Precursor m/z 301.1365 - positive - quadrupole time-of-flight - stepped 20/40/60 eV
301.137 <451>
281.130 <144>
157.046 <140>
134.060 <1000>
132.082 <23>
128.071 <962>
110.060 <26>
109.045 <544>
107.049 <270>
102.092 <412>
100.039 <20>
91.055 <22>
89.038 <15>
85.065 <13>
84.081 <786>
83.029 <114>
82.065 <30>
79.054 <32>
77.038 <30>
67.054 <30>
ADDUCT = [M+H]+
CANDIDATE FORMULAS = C14H18F2N2O3 (+2.2 ppm), C8H21ClN6O4 (-6.9 ppm), C7H15F3N8O2 (+7.4 ppm); 37 CHNOPSFCl formulas within 10 ppm
FORMULA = C14H18F2N2O3
SMILES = O=C(NCc1ccccc1OC(F)F)N1CCC(O)CC1
